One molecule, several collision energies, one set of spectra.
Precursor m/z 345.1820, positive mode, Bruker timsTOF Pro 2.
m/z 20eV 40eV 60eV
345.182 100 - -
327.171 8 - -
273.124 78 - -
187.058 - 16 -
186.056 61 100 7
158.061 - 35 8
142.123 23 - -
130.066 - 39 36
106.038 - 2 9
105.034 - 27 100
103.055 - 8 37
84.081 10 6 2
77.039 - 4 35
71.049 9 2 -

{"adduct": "[M+H]+", "fragments": "273.124 C15H17N2O3+; 186.056 C11H8NO2+; 158.061 C10H8NO+; 142.123 C8H16NO+; 130.066 C9H8N+; 77.039 C6H5+", "formula": "C19H24N2O4", "smiles": "COCC1CN(C(=O)c2nc(C)oc2-c2ccccc2)CC(C)(C)O1"}
